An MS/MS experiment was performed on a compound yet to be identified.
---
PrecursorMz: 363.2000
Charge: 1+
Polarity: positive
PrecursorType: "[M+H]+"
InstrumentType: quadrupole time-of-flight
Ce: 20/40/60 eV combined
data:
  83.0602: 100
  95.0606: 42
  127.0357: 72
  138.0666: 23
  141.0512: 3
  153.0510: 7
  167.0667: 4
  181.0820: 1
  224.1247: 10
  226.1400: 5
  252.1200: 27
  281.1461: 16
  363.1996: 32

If [M+H]+ is correct, the neutral compound is 363.2000 - 1.0073 = 362.1927 Da.
Formula: C19H24F2N4O, +2.5 ppm, RDBE 9 (one of 47 candidates at 10 ppm).
Fragment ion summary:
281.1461 C15H19F2N2O+, loss of C4H6N2
252.1200 C14H16F2NO+, loss of C5H9N3
224.1247 C13H16F2N+, loss of C6H9N3O
138.0666 C6H8N3O+, loss of C13H17F2N
127.0357 C7H5F2+, loss of C12H20N4O
95.0606 C5H7N2+, loss of C14H18F2N2O
83.0602 C4H7N2+, loss of C15H18F2N2O
Pieces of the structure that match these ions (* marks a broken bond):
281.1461 *CNC(=O)N1CCC(CCc2ccc(F)cc2F)CC1
252.1200 *C(=O)N1CCC(CCc2ccc(F)cc2F)CC1
224.1247 *N1CCC(CCc2ccc(F)cc2F)CC1
138.0666 *C(=O)NCc1cnn(C)c1
Record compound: 4-[2-(2,4-difluorophenyl)ethyl]-N-[(1-methyl-1H-pyrazol-4-yl)methyl]piperidine-1-carboxamide [C19H24F2N4O] n1(C)cc(CNC(=O)N2CCC(CCc3ccc(F)cc3F)CC2)cn1
